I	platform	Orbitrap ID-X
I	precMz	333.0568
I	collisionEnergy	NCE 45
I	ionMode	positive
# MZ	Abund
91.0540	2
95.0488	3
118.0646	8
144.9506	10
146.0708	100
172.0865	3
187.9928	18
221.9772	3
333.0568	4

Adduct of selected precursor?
[M+H]+
Candidate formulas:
C11H3F3N10 (+0.3 ppm), C15H13ClN4OS (-1.0 ppm), C12H14ClFN4O2S (-4.5 ppm); 51 CHNOPSFCl formulas within 5 ppm
Chemical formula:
C15H13ClN4OS
What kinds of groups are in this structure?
amide; pyridine; thiophene; pyrazole; aryl chloride
Suggested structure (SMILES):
O=C(NCCn1ccc(-c2ccncc2)n1)c1ccc(Cl)s1
